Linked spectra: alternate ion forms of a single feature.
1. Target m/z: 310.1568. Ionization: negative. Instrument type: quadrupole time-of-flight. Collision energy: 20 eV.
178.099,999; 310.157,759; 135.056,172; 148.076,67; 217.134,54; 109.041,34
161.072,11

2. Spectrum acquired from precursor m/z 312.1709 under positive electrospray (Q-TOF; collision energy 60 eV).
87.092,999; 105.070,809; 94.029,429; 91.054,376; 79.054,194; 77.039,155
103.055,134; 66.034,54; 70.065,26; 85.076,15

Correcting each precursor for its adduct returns 311.1641 from 310.1568 as [M-H]-, 311.1636 from 312.1709 as [M+H]+.
FORMULA	C18H21N3O2
FRAGMENTS	from the [M-H]- precursor, 217.134 C13H17N2O-; 178.099 C9H12N3O-; 148.076 C9H10NO-; 135.056 C7H7N2O-; 109.041 C5H5N2O-
SMILES	O=C(CCc1ccccc1)N1CCN(C(=O)c2ccc[nH]2)CC1
